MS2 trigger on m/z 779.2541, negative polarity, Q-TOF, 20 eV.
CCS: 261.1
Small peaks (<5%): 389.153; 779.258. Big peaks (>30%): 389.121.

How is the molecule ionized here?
[2M-H]-
Uncharged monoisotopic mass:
390.1304
Deduce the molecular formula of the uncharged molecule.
C19H17F3N4O2
